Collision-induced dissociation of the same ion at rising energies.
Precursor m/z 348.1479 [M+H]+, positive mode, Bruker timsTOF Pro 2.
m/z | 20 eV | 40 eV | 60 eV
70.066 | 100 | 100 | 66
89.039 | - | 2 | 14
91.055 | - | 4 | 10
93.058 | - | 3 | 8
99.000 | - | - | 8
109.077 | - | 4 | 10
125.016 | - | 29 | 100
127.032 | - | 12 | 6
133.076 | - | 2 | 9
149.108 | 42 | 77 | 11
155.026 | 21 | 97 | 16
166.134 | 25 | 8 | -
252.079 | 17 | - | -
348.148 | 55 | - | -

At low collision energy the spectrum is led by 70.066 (C4H8N+); at high energy, 125.016 (C7H6Cl+) takes over.
Which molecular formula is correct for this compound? C18H22ClN3O2. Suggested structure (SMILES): COc1cccc(Cl)c1CC(=O)N1CCCC1c1cn(C)nc1C.
